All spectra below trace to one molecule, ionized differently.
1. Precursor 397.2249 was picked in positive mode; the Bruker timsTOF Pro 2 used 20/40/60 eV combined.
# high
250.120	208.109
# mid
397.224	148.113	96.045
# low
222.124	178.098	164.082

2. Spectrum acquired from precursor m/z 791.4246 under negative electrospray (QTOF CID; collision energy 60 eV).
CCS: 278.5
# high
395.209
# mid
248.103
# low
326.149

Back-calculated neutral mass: 396.2176 from 397.2249 as [M+H]+, 396.2159 from 791.4246 as [2M-H]-.
{"formula": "C22H28N4O3", "fragments": "from the [M+H]+ precursor, 250.120 C12H16N3O3+; 222.124 C11H16N3O2+; 208.109 C10H14N3O2+; 148.113 C10H14N+; 96.045 C5H6NO+", "smiles": "Cc1nc(N2CCOCC2)[nH]c(=O)c1CCC(=O)N1Cc2ccccc2CC1C"}
